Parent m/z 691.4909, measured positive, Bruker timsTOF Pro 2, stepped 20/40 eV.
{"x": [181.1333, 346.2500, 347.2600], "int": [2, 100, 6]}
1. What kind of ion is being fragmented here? [2M+H]+
2. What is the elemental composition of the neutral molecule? C20H31N3O2
3. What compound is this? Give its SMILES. COc1ccc(C)cc1CCNC(=O)N1CCC2(CCCN(C)C2)C1
